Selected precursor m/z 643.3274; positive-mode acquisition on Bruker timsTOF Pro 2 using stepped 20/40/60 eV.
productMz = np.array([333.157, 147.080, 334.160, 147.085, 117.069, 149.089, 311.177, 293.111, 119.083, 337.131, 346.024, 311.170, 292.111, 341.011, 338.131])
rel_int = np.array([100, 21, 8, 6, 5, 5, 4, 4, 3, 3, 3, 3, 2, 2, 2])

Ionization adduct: [2M+Na]+. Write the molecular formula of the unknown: C19H22N2O2. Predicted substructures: amide, tertiary amine, benzene ring. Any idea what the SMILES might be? C=CCOc1ccc(CN(C)C(C(N)=O)c2ccccc2)cc1.
